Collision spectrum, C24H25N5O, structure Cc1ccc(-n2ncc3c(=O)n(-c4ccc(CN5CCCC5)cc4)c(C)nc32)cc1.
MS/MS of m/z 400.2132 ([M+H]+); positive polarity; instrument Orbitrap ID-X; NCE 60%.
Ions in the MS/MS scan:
BEGIN PEAKS
329.140(8) [C20H17N4O+]
224.082(3) [C13H10N3O+]
223.098(100) [C13H11N4+]
214.098(7)
196.087(19)
155.060(3)
70.065(3) [C4H8N+]
END PEAKS
